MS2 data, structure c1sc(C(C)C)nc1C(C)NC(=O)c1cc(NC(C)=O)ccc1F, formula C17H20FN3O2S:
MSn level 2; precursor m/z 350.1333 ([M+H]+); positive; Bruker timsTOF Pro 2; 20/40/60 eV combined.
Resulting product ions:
85.0106	6
112.0217	3
138.0376	14
139.0455	26
140.0447	3
154.0690	100
156.0654	5
180.0458	3
197.0726	3
350.1336	7
CCS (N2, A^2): 183.2
